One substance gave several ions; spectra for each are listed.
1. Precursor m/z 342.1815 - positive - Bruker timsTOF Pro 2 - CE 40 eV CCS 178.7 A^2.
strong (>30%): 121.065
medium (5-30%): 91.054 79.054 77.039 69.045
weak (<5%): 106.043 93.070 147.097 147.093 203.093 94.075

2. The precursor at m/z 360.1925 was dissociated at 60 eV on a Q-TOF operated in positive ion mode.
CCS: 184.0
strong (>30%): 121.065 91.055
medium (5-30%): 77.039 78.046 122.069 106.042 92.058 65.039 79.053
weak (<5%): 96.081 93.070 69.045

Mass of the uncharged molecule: 359.1848 from 342.1815 as [M+H-H2O]+, 359.1852 from 360.1925 as [M+H]+.
1. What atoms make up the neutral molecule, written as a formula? C19H25N3O4
2. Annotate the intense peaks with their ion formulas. from the [M+H-H2O]+ precursor, 121.065 C8H9O+; 91.054 C7H7+; 79.054 C6H7+; 77.039 C6H5+; 69.045 C3H5N2+
3. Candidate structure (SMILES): n1(CC2CC(O)C(NC(=O)COCc3cccc(OC)c3)C2)cccn1
